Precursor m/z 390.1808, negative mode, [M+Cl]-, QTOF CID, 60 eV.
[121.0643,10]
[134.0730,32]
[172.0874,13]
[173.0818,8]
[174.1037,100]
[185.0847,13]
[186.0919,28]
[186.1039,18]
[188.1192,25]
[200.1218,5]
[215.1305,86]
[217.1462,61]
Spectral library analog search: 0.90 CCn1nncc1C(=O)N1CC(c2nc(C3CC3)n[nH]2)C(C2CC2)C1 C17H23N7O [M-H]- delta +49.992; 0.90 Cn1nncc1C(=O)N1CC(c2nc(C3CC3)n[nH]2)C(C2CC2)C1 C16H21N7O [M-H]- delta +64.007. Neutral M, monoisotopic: 355.2121. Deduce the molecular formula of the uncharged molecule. C18H25N7O. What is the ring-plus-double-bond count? 10. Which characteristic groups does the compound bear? amide; pyrrolidine. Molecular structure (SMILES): C1(C2CC2)CN(C(=O)c2c(C)nnn2CC)CC1c1nc(C2CC2)n[nH]1.
